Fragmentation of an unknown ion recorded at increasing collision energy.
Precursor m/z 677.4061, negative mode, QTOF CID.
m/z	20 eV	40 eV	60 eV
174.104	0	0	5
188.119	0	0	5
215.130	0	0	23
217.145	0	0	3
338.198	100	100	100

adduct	[2M-H]-
fragments	338.198 C19H24N5O-, 215.130 C12H15N4-
formula	C19H25N5O
smiles	c1nc(C2CC2)oc1CN1CC(c2nc(C3CC3)n[nH]2)C(C2CC2)C1
